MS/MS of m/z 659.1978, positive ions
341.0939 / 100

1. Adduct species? [2M+Na]+
2. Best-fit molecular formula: C16H18N2O3S
3. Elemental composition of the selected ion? C32H36N4NaO6S2+
4. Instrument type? Bruker timsTOF Pro 2
5. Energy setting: 60 eV
6. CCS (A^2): 251.9
